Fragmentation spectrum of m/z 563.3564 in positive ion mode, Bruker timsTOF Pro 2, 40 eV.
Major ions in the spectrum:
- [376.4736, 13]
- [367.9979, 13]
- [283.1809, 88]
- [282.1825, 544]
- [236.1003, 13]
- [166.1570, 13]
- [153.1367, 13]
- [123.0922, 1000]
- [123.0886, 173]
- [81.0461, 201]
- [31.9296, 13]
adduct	[2M+H]+
formula	C14H23N3O3
smiles	COCC1(C(=O)O)CCCN1Cc1cnn(C(C)C)c1
name	2-(methoxymethyl)-1-{[1-(propan-2-yl)-1H-pyrazol-4-yl]methyl}pyrrolidine-2-carboxylic acid
